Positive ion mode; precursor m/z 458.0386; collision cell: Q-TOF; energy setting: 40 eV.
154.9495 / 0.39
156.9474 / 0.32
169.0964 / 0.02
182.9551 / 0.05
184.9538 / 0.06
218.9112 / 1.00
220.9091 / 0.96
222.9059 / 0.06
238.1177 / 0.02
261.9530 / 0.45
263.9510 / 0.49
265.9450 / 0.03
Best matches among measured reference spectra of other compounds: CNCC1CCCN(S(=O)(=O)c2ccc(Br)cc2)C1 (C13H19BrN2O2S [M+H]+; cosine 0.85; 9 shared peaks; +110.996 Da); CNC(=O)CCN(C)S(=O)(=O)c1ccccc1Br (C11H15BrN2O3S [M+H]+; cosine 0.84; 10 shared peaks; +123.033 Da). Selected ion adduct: [M+H]+. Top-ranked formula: C17H20BrN3O5S. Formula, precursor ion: C17H21BrN3O5S+. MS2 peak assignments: 261.9530 C8H9BrNO2S+; 218.9112 C6H4BrO2S+; 154.9495 C6H4Br+. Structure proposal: c1cc(Br)ccc1S(=O)(=O)N(C)CC(=O)N1CC2(C)C(=O)NC(=O)C2(C)C1.
